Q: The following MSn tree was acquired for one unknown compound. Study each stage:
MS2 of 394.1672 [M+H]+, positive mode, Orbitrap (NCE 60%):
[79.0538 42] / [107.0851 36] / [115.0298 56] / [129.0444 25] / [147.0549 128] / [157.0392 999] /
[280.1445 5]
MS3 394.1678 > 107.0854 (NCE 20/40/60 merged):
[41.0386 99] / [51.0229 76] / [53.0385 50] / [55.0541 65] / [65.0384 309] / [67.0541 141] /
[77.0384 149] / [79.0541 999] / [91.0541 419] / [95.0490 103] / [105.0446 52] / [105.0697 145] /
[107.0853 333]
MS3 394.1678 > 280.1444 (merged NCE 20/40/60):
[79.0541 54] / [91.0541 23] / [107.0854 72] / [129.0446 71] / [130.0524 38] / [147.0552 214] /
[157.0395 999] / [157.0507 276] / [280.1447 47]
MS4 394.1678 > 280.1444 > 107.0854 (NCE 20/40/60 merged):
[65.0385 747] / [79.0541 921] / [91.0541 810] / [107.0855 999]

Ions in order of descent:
C21H21FN5O2+ -(C13H10FN5O2)-> C8H11+
C21H21FN5O2+ -(C4H3FN2O)-> C17H18N3O+ -(C9H7N3O)-> C8H11+
{"formula": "C21H20FN5O2", "smiles": "O=C(c1ccc2nccnc2c1)N1CC2CCCC2(COc2ncc(F)cn2)C1"}
